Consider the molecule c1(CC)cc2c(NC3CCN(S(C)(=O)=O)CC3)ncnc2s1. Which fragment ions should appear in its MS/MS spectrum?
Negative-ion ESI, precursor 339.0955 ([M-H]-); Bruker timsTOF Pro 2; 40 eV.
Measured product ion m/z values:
strong (>30%): 178.0449 261.1181
medium (5-30%): 177.0494 204.0601
weak (<5%): 78.9861 163.0209 191.0631 232.0903 246.0943
Collision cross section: 182.4
